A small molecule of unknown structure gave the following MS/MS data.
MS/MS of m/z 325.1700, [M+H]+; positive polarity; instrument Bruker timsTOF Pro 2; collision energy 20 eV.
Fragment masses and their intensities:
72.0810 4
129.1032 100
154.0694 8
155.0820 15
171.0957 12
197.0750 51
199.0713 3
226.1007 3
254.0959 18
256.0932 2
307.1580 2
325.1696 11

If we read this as [M+H]+, the neutral should be 325.1700 - 1.0073 = 324.1627 Da.
Formula: C15H24N4O2S, +2.2 ppm, RDBE 6 (one of 32 candidates at 10 ppm).
Interpreting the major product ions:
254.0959 C11H16N3O2S+, loss of pyrrolidine (C4H9N)
197.0750 C9H13N2OS+, loss of C6H12N2O
171.0957 C8H15N2S+, loss of C7H10N2O2
155.0820 C7H11N2O2+, loss of C8H14N2S
154.0694 C8H12NS+, loss of C7H13N3O2
129.1032 C6H13N2O+, loss of C9H12N2OS
72.0810 C4H10N+, loss of C11H15N3O2S
Fragment-to-structure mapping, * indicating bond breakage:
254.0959 *C(=O)CNC(=O)NCc1nc(C(C)(C)C)cs1
197.0750 *C(=O)NCc1nc(C(C)(C)C)cs1
171.0957 *NCc1nc(C(C)(C)C)cs1
155.0820 *C(=O)NCC(=O)N1CCCC1
Formula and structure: C15H24N4O2S; CC(C)(C)c1csc(CNC(=O)NCC(=O)N2CCCC2)n1
